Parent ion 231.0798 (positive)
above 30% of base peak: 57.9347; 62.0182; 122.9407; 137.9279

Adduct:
[M+H-H2O]+
Possible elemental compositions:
C9H16N2O4S (0.0 ppm), C12H12F4O (+2.7 ppm), C8H14FN4O2P (-3.0 ppm), C10H9FN6O (+3.6 ppm), C6H14F2N2O6 (+4.4 ppm); 10 CHNOPSFCl formulas within 5 ppm
Formula:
C9H16N2O4S
Which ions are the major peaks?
62.0182 C2H6S+
What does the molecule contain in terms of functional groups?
alcohol, thioether
Output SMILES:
CCNC1=NC2C(OC(CO)C(O)C2O)S1
Instrument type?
Orbitrap ID-X
CE:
NCE 60
